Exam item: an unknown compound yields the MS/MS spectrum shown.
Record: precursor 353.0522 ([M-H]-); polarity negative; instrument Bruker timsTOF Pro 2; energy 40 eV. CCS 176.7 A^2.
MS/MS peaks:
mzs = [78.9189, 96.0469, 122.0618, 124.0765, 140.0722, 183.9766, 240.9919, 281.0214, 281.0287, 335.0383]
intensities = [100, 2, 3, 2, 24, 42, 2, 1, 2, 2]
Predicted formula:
C15H19BrN2O3
Translate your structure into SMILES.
Cc1ccc(NC(=O)CN2CCCC2(C)C(=O)O)c(Br)c1
